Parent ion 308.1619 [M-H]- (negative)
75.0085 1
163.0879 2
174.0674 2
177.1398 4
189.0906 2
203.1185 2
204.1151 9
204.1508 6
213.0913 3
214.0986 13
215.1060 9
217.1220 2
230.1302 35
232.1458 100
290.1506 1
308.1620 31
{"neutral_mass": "309.1689", "candidate_formulas": "C15H23N3O4 (+1.0 ppm), C18H22F3N (-4.1 ppm), C16H24FN3S (+5.4 ppm), C11H19N9O2 (+9.7 ppm); 21 CHNOPSFCl formulas within 10 ppm", "formula": "C15H23N3O4", "smiles": "COCC1(C(=O)O)CCCN1C(=O)c1cn(C)nc1C(C)C", "instrument": "Bruker timsTOF Pro 2", "collision_energy": "20/40/60 eV combined", "ccs": "173.3"}
